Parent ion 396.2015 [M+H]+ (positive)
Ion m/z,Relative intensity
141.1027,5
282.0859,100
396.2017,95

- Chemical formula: C19H24F3N5O
- Proposed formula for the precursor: C19H25F3N5O+
- Assign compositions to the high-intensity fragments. 282.0859 C13H11F3N3O+; 141.1027 C7H13N2O+
- Suggested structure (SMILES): CNCC1CCN(C(=O)c2cnn(-c3ccc(C(F)(F)F)cn3)c2C(C)C)C1
- Which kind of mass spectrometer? Bruker timsTOF Pro 2
- Collision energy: 20 eV
- CCS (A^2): 197.4
